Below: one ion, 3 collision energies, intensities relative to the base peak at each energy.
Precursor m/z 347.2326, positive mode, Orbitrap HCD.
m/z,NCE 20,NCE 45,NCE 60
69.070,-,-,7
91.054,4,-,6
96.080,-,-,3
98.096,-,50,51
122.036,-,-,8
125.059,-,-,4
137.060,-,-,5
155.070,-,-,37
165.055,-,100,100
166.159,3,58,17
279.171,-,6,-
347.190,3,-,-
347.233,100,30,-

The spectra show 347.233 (C20H31N2O3+) as the strongest signal at low energy, with 165.055 (C9H9O3+) taking its place at high energy.
- Adduct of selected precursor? [M+H]+
- Composition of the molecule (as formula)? C20H30N2O3
- Top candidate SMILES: COc1cc(OC)cc(C(=O)NCC2CCN(C3CCCC3)CC2)c1
